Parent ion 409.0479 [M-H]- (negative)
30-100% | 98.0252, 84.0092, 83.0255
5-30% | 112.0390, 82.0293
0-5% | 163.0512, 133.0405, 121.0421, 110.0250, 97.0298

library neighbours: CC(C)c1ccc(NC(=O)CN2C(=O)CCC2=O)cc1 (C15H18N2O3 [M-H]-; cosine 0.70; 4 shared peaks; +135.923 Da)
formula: C17H16Cl2N4O4
precursor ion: C17H15Cl2N4O4-
smiles: O=C(NC1C2CC1N(C(=O)CN1C(=O)CCC1=O)C2)c1ncc(Cl)cc1Cl
instrument: Bruker timsTOF Pro 2
collision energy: 60 eV
ccs: 187.2
